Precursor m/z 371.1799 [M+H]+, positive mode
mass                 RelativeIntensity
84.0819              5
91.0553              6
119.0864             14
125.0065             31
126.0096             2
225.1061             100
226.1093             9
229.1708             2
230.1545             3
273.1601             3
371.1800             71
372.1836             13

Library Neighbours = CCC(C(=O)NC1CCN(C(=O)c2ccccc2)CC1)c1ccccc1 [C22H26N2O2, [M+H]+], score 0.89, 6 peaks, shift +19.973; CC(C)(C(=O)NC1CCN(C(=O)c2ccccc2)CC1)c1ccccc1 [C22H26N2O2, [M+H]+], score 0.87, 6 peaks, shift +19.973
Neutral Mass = 370.1715
Candidate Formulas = C18H27FN2O3S (0.0 ppm), C16H29F2O5P (+1.5 ppm), C21H26N2O2S (+3.0 ppm), C20H25F3O3 (-8.0 ppm), C21H23FN2O3 (+9.1 ppm); 75 CHNOPSFCl formulas within 10 ppm
Formula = C21H26N2O2S
Precursor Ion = C21H27N2O2S+
Fragments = 225.1061 C11H17N2OS+, 125.0065 C6H5OS+, 119.0864 C9H11+, 91.0553 C7H7+, 84.0819 C5H10N+
Name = 5-methyl-N-[1-(2-phenylbutanoyl)piperidin-4-yl]thiophene-2-carboxamide
Smiles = CCC(C(=O)N1CCC(NC(=O)c2ccc(C)s2)CC1)c1ccccc1
Instrument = Bruker timsTOF Pro 2
Collision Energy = 20 eV
Ccs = 192.3
